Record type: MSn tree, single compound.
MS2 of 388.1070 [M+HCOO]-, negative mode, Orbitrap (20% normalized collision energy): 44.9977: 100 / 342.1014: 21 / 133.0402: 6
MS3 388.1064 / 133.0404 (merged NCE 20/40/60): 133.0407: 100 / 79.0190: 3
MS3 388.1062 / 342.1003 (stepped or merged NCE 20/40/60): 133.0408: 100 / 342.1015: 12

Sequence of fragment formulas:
C19H19ClN3O4-, minus C12H14ClNO3 gives C7H5N2O-
C19H19ClN3O4-, minus CH2O2 gives C18H17ClN3O2-
1. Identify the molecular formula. C18H18ClN3O2
2. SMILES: O=C(CCc1cccc(Cl)c1)NCCn1cc(-c2ccoc2)cn1
